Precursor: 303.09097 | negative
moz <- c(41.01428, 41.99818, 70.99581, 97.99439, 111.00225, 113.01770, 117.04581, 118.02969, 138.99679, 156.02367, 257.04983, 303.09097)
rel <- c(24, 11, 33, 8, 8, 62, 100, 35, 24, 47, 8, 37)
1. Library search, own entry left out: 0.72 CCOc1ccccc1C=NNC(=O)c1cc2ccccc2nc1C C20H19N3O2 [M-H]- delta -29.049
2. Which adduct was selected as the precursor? [M-H]-
3. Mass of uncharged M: 304.0994
4. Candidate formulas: C9H16F4N4OS (+0.5 ppm), C13H20O6S (+0.6 ppm), C14H16N4O2S (-3.8 ppm); 24 CHNOPSFCl formulas within 5 ppm
5. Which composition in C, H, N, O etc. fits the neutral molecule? C14H16N4O2S
6. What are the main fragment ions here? 257.04983 C12H9N4OS-; 156.02367 C5H6N3OS-; 138.99679 C5H3N2OS-; 118.02969 C7H4NO-; 117.04581 C7H5N2-; 113.01770 C4H5N2S-; 41.99818 CNO-; 41.01428 CHN2-
7. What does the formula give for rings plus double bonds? 9
8. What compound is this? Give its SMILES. c1(N)nc(C)c(C(=O)NN=Cc2ccccc2OCC)s1
9. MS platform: Orbitrap ID-X, MSn scans merged into one pseudo-MS2
10. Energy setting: merged NCE 20/30/40/60
